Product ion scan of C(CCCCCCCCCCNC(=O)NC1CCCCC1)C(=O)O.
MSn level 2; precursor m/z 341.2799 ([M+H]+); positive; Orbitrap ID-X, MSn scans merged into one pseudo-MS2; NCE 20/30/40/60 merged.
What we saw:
- 198.1855|100 = C12H24NO+
- 216.1963|69 = C12H26NO2+
- 55.0542|30 = C4H7+
- 83.0855|22 = C6H11+
- 100.1120|21 = C6H14N+
- 69.0698|11 = C5H9+
- 55.0179|7 = C3H3O+
- 95.0855|7 = C7H11+
- 323.2701|6 = C19H35N2O2+
- 341.2805|6 = C19H37N2O3+
- 41.0387|6 = C3H5+
- 57.0699|5 = C4H9+
- 67.0542|5 = C5H7+
- 81.0698|5 = C6H9+
- 97.1011|5 = C7H13+
- 79.0542|3 = C6H7+
- 43.0543|2 = C3H7+
- 93.0698|2 = C7H9+
